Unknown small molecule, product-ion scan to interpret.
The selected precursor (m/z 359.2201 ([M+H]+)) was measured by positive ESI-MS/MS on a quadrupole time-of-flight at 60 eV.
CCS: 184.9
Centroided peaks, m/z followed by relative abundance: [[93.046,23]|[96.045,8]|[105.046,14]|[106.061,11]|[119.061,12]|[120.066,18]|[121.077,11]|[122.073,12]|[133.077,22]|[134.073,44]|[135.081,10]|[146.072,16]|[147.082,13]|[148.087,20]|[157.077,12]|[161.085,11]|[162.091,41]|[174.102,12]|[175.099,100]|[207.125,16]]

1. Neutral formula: C18H26N6O2
2. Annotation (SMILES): c1(C)nc(C(=O)N(C)C)nc(N2CCC(NCc3cc(C)on3)C2)c1C
